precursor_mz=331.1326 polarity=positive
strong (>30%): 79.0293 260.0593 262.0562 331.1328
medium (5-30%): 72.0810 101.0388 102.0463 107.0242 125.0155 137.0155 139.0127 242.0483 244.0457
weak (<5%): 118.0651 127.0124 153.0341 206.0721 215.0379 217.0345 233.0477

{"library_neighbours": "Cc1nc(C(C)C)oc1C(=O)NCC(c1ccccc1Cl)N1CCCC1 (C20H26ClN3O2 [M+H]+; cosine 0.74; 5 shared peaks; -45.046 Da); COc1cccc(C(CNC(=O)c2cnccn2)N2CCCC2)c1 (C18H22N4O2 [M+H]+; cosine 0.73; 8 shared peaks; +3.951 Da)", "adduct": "[M+H]+", "neutral_mass": "330.1247", "candidate_formulas": "C17H19ClN4O (+1.8 ppm), C12H27O6PS (-3.9 ppm), C16H23ClO5 (+5.8 ppm); 64 CHNOPSFCl formulas within 10 ppm", "formula": "C17H19ClN4O", "fragments": "260.0593 C13H11ClN3O+, 242.0483 C13H9ClN3+, 107.0242 C5H3N2O+, 79.0293 C4H3N2+, 72.0810 C4H10N+", "smiles": "O=C(NCC(c1ccccc1Cl)N1CCCC1)c1cnccn1", "name": "N-[2-(2-chlorophenyl)-2-(pyrrolidin-1-yl)ethyl]pyrazine-2-carboxamide", "instrument": "Bruker timsTOF Pro 2", "collision_energy": "stepped 20/40/60 eV", "ccs": "175.1"}
